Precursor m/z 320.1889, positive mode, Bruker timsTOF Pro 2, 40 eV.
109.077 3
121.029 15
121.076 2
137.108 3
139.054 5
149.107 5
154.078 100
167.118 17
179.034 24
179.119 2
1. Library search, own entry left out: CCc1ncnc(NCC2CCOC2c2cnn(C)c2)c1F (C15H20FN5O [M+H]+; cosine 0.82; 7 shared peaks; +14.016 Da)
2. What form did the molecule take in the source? [M+H]+
3. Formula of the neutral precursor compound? C16H22FN5O
4. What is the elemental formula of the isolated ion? C16H23FN5O+
5. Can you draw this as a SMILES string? CCc1ncnc(NCC2CCOC2c2cnn(CC)c2)c1F
